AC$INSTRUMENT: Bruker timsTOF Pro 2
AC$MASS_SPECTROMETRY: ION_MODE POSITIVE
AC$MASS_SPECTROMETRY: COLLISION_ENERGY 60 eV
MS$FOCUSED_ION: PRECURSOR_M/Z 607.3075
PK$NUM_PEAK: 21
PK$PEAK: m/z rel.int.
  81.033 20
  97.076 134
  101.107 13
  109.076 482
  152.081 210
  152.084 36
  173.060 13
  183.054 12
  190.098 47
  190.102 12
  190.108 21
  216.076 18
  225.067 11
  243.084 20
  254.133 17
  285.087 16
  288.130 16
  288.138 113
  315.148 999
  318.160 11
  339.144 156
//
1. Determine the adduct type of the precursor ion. [2M+Na]+
2. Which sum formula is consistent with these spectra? C16H21FN2O2
3. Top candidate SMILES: CCC(C(=O)N1CCCNC(=O)C1C)c1ccc(F)cc1
